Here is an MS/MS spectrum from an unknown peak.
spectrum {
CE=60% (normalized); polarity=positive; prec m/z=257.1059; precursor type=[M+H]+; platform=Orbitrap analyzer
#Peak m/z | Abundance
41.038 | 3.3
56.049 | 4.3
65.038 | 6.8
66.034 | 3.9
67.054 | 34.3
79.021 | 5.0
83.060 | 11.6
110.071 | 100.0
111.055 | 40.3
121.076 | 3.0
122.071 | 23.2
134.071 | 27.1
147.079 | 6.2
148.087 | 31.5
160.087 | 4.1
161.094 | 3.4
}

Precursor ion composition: C10H17N4O2S+. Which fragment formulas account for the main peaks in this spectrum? 148.087 C8H10N3+, 134.071 C7H8N3+, 122.071 C6H8N3+, 110.071 C5H8N3+, 67.054 C5H7+. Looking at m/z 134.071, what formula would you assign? C7H8N3+. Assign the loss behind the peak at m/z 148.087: C2H7NO2S. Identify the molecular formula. C10H16N4O2S. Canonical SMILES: c1(C)cnc(NCC2(S(N)(=O)=O)CCC2)nc1.
